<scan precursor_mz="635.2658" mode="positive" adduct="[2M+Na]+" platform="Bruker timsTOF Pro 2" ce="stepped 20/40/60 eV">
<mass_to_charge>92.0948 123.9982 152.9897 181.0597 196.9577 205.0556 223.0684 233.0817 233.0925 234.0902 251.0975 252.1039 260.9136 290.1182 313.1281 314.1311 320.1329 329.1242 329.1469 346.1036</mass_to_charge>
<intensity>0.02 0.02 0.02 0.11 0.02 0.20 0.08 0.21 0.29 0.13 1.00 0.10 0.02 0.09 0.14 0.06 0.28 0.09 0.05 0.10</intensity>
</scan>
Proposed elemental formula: C16H19FN2O3. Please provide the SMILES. C1(C(N)=O)CC(F)CN1C(=O)COc1ccc2c(c1)CCC2.
